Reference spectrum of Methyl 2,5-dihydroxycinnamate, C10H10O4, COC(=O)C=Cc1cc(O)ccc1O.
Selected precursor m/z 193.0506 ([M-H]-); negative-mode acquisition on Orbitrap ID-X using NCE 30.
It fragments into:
| m/z | rel. int. | ion |
|---|---|---|
| 117.034 | 12 | C8H5O- |
| 133.029 | 56 | C8H5O2- |
| 134.036 | 3 | C8H6O2- |
| 161.023 | 100 | C9H5O3- |
| 193.049 | 10 | C10H9O4- |
